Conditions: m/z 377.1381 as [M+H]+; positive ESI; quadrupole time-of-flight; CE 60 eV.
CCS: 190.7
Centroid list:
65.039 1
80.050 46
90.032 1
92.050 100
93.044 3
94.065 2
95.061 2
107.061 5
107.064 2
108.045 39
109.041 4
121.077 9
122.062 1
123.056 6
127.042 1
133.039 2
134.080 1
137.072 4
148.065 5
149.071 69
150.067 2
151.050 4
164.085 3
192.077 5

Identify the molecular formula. C18H21ClN4O3
Putative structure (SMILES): COC(CNC(=O)N1CCc2c(ncn(C)c2=O)C1)c1ccc(Cl)cc1
